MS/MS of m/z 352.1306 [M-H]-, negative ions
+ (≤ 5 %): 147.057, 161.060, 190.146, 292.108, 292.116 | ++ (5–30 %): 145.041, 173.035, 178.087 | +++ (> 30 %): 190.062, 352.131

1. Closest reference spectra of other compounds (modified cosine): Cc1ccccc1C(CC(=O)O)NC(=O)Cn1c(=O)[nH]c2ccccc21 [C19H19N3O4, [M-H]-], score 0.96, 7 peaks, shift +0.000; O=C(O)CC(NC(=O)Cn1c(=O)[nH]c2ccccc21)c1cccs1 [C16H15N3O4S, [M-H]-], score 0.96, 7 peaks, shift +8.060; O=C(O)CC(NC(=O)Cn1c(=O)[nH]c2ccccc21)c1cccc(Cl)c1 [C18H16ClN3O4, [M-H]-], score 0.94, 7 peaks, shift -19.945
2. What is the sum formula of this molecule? C19H19N3O4
3. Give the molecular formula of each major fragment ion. 292.108 C17H14N3O2-; 190.062 C9H8N3O2-; 178.087 C10H12NO2-; 173.035 C9H5N2O2-; 145.041 C8H5N2O-
4. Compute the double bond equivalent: 12
5. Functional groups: carboxylic acid; amide; benzene ring; imidazole
6. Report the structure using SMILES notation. Cc1ccc(C(CC(=O)O)NC(=O)Cn2c(=O)[nH]c3ccccc32)cc1
7. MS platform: Bruker timsTOF Pro 2
8. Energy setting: 20 eV
9. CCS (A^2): 184.3
